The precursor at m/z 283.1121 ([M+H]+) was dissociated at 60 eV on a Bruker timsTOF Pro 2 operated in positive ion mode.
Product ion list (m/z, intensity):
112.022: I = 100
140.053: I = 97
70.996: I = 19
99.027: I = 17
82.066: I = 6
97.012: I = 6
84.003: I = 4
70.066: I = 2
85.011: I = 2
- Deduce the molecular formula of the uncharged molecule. C13H18N2O3S
- Structure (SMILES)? Cc1nc(CCCC(=O)N2CCCC2C(=O)O)cs1
